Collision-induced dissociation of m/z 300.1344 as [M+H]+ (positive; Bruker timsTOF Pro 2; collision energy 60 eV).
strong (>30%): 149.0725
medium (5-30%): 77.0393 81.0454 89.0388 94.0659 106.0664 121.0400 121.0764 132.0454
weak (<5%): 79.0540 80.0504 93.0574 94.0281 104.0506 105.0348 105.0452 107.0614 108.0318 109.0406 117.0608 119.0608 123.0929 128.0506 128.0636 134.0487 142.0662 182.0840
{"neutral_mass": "299.1270", "candidate_formulas": "C16H17N3O3 (+0.4 ppm), C12H21F3NO2P (+3.1 ppm), C15H22ClNO3 (-5.7 ppm); 31 CHNOPSFCl formulas within 10 ppm", "formula": "C16H17N3O3", "smiles": "O=C(O)Cc1cccc(NC(=O)c2cnn3c2CCCC3)c1"}
